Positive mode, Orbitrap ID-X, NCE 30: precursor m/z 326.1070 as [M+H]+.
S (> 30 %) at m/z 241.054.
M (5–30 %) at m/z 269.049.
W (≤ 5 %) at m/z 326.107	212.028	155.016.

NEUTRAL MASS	325.0997
FORMULA	C16H15N5OS
SMILES	O=C(CNc1nc(-c2ccccn2)nc2sccc12)NC1CC1
